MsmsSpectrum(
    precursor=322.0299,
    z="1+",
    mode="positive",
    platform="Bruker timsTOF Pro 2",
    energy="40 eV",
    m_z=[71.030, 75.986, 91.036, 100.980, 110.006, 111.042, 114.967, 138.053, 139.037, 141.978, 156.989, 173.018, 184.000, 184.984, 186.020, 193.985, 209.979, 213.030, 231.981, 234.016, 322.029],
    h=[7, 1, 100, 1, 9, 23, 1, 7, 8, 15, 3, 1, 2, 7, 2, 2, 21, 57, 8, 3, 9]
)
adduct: [M+H]+
candidate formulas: C13H6ClF2N5O (-0.8 ppm), C11H10F3N3OS2 (+2.8 ppm), C15H9ClFNO4 (+6.9 ppm), C11H14Cl2N3O2P (+8.0 ppm), C8H6F3N7O2S (-9.2 ppm); 82 CHNOPSFCl formulas within 10 ppm
formula: C11H10F3N3OS2
groups: amide, thiophene, trifluoromethyl
smiles: CC(C)(C(=O)Nc1nc(-c2ccsc2)ns1)C(F)(F)F
name: 3,3,3-trifluoro-2,2-dimethyl-N-[3-(thiophen-3-yl)-1,2,4-thiadiazol-5-yl]propanamide
